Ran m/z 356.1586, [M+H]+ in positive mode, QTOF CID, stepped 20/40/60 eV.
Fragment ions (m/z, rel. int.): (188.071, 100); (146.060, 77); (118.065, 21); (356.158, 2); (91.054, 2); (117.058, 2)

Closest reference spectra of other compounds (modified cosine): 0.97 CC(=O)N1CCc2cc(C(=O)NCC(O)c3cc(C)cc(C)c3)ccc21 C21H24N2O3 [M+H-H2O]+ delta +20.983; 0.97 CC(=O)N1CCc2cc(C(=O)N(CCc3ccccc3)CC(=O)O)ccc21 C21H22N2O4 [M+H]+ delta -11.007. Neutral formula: C17H20F3N3O2. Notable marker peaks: 91.054 = benzyl/tropylium. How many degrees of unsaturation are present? 8. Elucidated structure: CC(=O)N1CCc2cc(C(=O)N3CC(N)CCC3C(F)(F)F)ccc21.
